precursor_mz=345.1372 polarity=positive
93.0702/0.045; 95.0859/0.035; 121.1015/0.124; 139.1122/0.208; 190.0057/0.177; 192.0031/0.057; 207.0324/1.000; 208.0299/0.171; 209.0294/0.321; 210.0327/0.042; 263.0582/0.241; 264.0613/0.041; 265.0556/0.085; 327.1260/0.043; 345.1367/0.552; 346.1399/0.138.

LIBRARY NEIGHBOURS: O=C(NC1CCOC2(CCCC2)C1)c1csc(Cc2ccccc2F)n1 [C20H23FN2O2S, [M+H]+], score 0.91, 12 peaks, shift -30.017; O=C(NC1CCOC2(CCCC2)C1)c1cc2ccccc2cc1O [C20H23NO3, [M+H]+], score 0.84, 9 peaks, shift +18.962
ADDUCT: [M+H]+
NEUTRAL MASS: 344.1292
CANDIDATE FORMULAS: C19H21ClN2O2 (+2.2 ppm), C13H22F2O8 (+4.8 ppm), C17H20ClF3N2 (+9.3 ppm), C9H16F4N8O2 (-9.6 ppm); 72 CHNOPSFCl formulas within 10 ppm
FORMULA: C19H21ClN2O2
FRAGMENTS: 327.1260 C19H20ClN2O+, 263.0582 C13H12ClN2O2+, 207.0324 C10H8ClN2O+, 190.0057 C10H5ClNO+, 139.1122 C9H15O+, 121.1015 C9H13+, 95.0859 C7H11+, 93.0702 C7H9+
NAME: 5-chloro-N-{6-oxaspiro[4.5]decan-9-yl}quinoline-8-carboxamide
SMILES: O=C(NC1CCOC2(CCCC2)C1)c1ccc(Cl)c2cccnc12
INSTRUMENT: Bruker timsTOF Pro 2
COLLISION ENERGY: 20 eV
CCS: 185.6
